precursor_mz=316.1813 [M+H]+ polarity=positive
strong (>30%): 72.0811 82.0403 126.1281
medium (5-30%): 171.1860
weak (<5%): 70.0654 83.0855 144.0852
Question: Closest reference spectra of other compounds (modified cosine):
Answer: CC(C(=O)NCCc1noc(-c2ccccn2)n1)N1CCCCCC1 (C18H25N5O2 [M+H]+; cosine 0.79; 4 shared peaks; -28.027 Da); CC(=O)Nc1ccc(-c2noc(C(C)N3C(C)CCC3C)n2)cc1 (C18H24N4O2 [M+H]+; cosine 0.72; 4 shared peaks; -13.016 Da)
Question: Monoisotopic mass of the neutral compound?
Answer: 315.1729
Question: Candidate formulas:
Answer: C13H22F5N3 (+2.0 ppm), C11H19F2N9 (+2.8 ppm), C13H25N5O2S (+3.6 ppm), C17H27ClFNO (-7.9 ppm), C14H26N3O3P (+9.0 ppm); 23 CHNOPSFCl formulas within 10 ppm
Question: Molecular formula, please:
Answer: C13H25N5O2S
Question: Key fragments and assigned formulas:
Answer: 126.1281 C8H16N+, 82.0403 C3H4N3+, 72.0811 C4H10N+
Question: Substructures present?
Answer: tertiary amine; sulfonamide
Question: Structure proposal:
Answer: CN(C)CCN(C1CCCCC1)S(=O)(=O)c1cnnn1C
Question: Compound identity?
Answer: N-cyclohexyl-N-[2-(dimethylamino)ethyl]-1-methyl-1H-1,2,3-triazole-5-sulfonamide
Question: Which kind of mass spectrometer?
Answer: Bruker timsTOF Pro 2
Question: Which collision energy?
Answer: 40 eV
